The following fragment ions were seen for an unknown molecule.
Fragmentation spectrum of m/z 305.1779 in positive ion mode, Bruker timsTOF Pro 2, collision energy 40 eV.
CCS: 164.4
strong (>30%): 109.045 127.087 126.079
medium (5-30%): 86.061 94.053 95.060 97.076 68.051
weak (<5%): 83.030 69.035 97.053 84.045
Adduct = [M+H]+
Neutral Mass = 304.1699
Precursor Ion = C16H22FN4O+
Fragments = 109.045 C7H6F+, 94.053 C5H6N2+, 86.061 C4H8NO+, 84.045 C4H6NO+, 69.035 C4H5O+, 68.051 C4H6N+
Diagnostic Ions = 109.045 = fluorobenzyl
Formula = C16H21FN4O
Rdbe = 8
Groups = secondary amine; benzene ring; aryl fluoride
Smiles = CC(CCc1ccccc1F)NC1COCC1n1ccnn1
